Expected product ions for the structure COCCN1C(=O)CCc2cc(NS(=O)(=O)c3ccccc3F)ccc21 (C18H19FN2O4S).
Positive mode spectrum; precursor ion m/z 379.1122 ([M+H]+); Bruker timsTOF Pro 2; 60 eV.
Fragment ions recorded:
• 104.050:7
• 105.058:19
• 106.066:4 C7H8N+
• 117.058:5
• 118.066:12
• 130.066:4
• 131.062:18
• 132.073:38
• 133.081:16
• 142.066:3 C10H8N+
• 143.069:3
• 144.069:3 C9H8N2+
• 145.077:86
• 146.084:52
• 159.092:100
• 160.100:50 C10H12N2+
• 161.084:7
• 173.072:22
• 187.087:89
• 188.095:57 C11H12N2O+
Collision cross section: 189.0
